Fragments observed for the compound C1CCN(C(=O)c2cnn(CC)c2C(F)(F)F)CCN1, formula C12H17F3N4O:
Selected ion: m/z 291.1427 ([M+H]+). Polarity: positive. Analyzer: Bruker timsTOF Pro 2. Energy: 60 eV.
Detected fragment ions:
m/z:191.044 | y:3 | label:C7H6F3N2O+
m/z:163.012 | y:100 | label:C5H2F3N2O+
m/z:143.006 | y:27 | label:C5HF2N2O+
m/z:115.995 | y:10
m/z:107.011 | y:3
m/z:87.005 | y:34
